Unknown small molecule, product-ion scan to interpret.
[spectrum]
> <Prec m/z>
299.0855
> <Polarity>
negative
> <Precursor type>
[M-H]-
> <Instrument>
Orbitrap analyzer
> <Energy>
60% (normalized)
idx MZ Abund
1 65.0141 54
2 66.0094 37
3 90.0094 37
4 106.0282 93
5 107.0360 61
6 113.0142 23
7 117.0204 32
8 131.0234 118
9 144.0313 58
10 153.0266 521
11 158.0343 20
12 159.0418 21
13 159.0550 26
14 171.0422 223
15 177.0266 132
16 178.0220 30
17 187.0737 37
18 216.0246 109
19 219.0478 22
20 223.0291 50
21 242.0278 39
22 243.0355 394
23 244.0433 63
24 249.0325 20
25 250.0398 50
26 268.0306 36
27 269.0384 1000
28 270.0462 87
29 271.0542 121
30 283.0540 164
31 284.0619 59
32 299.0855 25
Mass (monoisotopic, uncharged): 300.0935. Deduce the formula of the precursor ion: C14H9F2N6-. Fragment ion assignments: 283.0540 C13H5F2N6-, 271.0542 C12H5F2N6-, 269.0384 C12H3F2N6-, 243.0355 C11H3F2N5-, 171.0422 C7H3N6-. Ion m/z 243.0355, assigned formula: C11H3F2N5-. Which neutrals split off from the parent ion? C2H4 (ethylene) to 271.0542. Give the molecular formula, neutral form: C14H10F2N6. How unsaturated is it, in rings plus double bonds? 12. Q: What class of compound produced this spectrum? Organoheterocyclic compounds > Imidazopyrimidines > Purines and purine derivatives. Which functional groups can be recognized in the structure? aniline nitrogen, nitrile, benzene ring, imidazole, pyrimidine, aryl fluoride. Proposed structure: CCn1cnc2c(Nc3cc(F)cc(F)c3)nc(C#N)nc21. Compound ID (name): Cruzain-IN-1.
